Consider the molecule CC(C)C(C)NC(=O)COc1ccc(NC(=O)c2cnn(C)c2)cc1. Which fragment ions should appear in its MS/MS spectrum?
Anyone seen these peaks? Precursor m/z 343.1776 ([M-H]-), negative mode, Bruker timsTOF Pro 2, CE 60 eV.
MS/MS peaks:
# Low abundance
78.0354 [C5H4N-]
# Less abundant
106.0292 [C6H4NO-], 171.0569 [C10H7N2O-], 199.0384, 214.0616 [C11H8N3O2-]
# Abundant
107.0377, 134.0248 [C7H4NO2-]
Collision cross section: 195.1
